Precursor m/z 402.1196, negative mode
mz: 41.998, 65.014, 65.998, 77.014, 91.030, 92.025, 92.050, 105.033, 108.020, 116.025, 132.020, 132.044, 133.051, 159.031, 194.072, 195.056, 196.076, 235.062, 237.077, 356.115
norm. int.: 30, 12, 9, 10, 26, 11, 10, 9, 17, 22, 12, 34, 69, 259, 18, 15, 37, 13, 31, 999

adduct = [M+HCOO]-
neutral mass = 357.1226
formula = C20H15N5O2
fragments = 356.115 C20H14N5O2-, 159.031 C7H3N4O-, 133.051 C6H5N4-
neutral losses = CH2O2 (formic acid from the adduct) to 356.115
diagnostic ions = 41.998 = cyanate
smiles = O=C(Nc1ccccc1)c1cccc(C(=O)Nc2ccc3nncn3c2)c1
instrument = Orbitrap ID-X
collision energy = stepped or merged NCE 15/20/60
